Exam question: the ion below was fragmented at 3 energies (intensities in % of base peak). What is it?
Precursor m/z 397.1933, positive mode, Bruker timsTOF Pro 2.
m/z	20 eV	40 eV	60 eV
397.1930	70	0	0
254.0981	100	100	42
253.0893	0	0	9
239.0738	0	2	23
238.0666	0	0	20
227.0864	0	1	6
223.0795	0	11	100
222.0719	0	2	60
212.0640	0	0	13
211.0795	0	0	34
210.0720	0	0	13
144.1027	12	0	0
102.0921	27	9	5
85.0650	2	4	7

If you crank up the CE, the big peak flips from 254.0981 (C16H13FNO+) to 223.0795 (C15H10FN+).
1. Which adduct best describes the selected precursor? [M+H]+
2. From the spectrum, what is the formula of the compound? C23H25FN2O3
3. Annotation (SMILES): c1c(F)ccc2[nH]c(-c3ccc(OC)cc3)c(CCC(=O)NCC3CCCO3)c12
4. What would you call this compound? 3-[5-fluoro-2-(4-methoxyphenyl)-1H-indol-3-yl]-N-[(oxolan-2-yl)methyl]propanamide
